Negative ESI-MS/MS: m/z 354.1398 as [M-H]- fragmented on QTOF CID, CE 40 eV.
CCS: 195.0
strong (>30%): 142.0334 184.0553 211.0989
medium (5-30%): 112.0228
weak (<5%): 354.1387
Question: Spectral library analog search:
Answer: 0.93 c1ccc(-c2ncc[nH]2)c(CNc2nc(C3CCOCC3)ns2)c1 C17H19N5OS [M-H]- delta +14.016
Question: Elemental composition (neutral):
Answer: C18H21N5OS
Question: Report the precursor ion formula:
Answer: C18H20N5OS-
Question: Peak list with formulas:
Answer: 184.0553 C7H10N3OS-
Question: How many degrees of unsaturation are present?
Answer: 11
Question: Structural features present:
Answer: benzene ring; pyrazole
Question: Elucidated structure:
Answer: Cc1cc(-n2cccn2)ccc1CNc1nc(C2CCOCC2)ns1
